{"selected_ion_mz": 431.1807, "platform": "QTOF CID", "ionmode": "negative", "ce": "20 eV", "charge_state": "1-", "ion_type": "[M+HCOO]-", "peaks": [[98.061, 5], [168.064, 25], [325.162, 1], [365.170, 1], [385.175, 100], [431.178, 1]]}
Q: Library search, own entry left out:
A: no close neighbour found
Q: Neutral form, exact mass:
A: 386.1817
Q: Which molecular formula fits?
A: C19H25F3N2O3
Q: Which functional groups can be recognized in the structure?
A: urea; benzene ring; morpholine; trifluoromethyl
Q: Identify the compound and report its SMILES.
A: CC1C(C(F)(F)F)OCCN1C(=O)NCC1(c2ccccc2)CCOCC1
Q: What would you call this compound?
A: 3-methyl-N-[(4-phenyloxan-4-yl)methyl]-2-(trifluoromethyl)morpholine-4-carboxamide
